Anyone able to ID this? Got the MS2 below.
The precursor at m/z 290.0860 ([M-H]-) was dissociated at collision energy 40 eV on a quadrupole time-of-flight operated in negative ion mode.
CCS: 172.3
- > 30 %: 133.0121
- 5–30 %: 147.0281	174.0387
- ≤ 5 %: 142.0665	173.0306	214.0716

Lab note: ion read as [M-H]-, so M = 290.0860 + 1.0073 = 291.0933 Da.
Accurate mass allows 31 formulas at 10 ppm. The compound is C15H17NO3S (+1.2 ppm, 8 rings plus double bonds).
Diagnostic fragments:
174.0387 C10H8NS-, loss of C5H8O3
147.0281 C9H7S-, loss of C6H9NO3
133.0121 C8H5S-, loss of C7H11NO3
Top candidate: 1-[(1-benzothiophen-3-yl)methyl]-3-methoxypyrrolidine-3-carboxylic acid, C15H17NO3S, SMILES C1N(Cc2csc3ccccc23)CCC1(OC)C(=O)O
